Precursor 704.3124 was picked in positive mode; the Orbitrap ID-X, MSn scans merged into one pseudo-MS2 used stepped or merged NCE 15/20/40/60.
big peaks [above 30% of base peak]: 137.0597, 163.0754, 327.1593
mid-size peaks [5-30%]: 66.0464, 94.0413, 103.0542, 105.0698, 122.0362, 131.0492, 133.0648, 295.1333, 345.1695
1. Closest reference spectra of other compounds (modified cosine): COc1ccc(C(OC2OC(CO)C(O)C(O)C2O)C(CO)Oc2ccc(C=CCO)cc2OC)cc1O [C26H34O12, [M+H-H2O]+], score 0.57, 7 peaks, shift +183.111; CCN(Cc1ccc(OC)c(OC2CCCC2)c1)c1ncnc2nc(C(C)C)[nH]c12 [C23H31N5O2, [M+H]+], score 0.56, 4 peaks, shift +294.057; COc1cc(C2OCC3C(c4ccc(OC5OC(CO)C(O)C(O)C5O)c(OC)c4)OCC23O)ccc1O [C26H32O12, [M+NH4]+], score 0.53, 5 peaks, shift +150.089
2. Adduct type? [M+NH4]+
3. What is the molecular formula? C32H46O16
4. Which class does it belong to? Lignans, neolignans and related compounds / Lignan glycosides
5. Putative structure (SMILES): COc1cc(CC(COC2OC(CO)C(O)C(O)C2O)C(COC2OC(CO)C(O)C(O)C2O)Cc2ccc(O)c(OC)c2)ccc1O
6. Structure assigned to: Secoisolariciresinol diglucoside
7. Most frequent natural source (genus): Linum
